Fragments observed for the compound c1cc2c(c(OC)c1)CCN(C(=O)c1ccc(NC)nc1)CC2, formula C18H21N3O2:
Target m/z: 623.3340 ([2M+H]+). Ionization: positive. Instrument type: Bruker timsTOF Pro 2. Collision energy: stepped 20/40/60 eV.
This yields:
|MZ|intensity|Annotation|
|---|---|---|
|135.056|171|C7H7N2O+|
|137.071|23|C7H9N2O+|
|312.171|999|C18H22N3O2+|
CCS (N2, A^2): 245.9
